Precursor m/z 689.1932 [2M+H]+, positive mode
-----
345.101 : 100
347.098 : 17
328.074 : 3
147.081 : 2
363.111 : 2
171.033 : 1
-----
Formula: C18H17ClN2O3
Precursor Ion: C36H35Cl2N4O6+
Fragments: 345.101 C18H18ClN2O3+, 328.074 C18H15ClNO3+
Groups: amide, benzene ring, aryl chloride
Name: N-(5-carbamoyl-2-chlorophenyl)-5,6-dimethyl-2,3-dihydro-1-benzofuran-3-carboxamide
Smiles: Cc1cc2c(cc1C)C(C(=O)Nc1cc(C(N)=O)ccc1Cl)CO2
Instrument: Bruker timsTOF Pro 2
Collision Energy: 20 eV
Ccs: 241.4
